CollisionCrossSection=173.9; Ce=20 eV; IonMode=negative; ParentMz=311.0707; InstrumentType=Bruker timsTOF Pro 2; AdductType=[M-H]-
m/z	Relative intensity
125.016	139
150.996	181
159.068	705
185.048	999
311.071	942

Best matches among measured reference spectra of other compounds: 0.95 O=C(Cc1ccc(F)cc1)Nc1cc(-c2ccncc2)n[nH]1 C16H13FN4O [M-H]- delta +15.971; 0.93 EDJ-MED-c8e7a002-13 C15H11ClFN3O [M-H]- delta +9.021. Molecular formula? C16H13ClN4O. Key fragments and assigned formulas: 159.068 C8H7N4-, 150.996 C8H4ClO-, 125.016 C7H6Cl-. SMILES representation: O=C(Cc1cccc(Cl)c1)Nc1cccc(-c2nnc[nH]2)c1.
